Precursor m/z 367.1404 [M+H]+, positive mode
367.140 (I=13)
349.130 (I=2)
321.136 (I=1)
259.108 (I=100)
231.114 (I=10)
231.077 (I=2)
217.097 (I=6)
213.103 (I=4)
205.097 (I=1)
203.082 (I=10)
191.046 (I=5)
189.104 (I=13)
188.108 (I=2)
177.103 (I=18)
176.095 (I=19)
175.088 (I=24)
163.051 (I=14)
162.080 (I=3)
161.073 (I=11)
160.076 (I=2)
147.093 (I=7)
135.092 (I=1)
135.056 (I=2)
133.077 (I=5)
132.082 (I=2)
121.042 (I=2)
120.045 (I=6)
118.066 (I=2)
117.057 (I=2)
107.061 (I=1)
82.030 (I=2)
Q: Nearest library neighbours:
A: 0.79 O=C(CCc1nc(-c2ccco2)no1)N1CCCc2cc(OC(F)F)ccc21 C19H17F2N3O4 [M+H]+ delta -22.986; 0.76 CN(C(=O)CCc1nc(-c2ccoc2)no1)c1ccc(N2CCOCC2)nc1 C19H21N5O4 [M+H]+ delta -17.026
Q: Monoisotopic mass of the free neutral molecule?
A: 366.1328
Q: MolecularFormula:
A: C19H18N4O4
Q: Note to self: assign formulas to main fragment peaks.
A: 177.103 C10H13N2O+, 176.095 C10H12N2O+, 175.088 C10H11N2O+
Q: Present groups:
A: amide, lactam, benzene ring, furan
Q: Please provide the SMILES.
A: CN1C(=O)CCc2cc(NC(=O)CCc3nc(-c4ccco4)no3)ccc21
Q: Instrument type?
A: Bruker timsTOF Pro 2
Q: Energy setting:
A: stepped 20/40/60 eV
Q: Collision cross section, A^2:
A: 193.5
